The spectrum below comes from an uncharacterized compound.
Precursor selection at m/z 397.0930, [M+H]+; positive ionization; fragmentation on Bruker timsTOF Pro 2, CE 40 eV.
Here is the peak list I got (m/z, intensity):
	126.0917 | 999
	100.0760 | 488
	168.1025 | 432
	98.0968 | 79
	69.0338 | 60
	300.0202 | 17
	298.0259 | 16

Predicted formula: C18H22BrFN2O2
What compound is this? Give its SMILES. CC(CC(=O)N1CCc2c(Br)ccc(F)c2C1)N1CCCCC1=O
